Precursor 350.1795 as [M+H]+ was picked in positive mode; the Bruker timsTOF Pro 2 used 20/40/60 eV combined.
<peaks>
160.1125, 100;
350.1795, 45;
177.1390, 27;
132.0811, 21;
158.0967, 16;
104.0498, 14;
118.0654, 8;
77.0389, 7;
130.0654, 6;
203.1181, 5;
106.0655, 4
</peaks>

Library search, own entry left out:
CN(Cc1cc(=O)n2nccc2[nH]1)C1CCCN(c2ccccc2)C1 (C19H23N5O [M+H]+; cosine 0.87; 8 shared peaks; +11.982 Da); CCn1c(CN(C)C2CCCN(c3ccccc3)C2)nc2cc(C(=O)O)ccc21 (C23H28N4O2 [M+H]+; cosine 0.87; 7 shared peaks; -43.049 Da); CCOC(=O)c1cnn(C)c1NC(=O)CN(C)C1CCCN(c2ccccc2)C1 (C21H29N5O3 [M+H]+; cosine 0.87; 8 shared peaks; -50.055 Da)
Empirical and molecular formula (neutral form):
C17H21F2N5O
Canonical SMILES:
O=C(Nc1cnn(CC(F)F)c1)NC1CCCN(c2ccccc2)C1
State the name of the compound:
3-[1-(2,2-difluoroethyl)-1H-pyrazol-4-yl]-1-(1-phenylpiperidin-3-yl)urea
